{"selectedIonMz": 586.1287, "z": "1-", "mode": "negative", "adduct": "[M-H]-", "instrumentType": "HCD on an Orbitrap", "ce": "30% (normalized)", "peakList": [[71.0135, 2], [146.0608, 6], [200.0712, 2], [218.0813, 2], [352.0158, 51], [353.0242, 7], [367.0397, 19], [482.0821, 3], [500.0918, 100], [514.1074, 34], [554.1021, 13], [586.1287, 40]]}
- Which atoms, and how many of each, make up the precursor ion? C32H26Cl2N3O4-
- What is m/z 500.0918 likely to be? C28H20Cl2N3O2-
- Which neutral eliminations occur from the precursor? CH4O (methanol) to 554.1021
- What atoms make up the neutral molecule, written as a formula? C32H27Cl2N3O4
- What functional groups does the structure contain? carboxylic acid; amide; methoxy; benzene ring; pyrazole; aryl chloride
- In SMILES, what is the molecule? c12ccc(OC)cc1ccc(-c1cc(-c3cc(Cl)cc(Cl)c3)nn1C(C)c1ccc(C(=O)NCCC(=O)O)cc1)c2
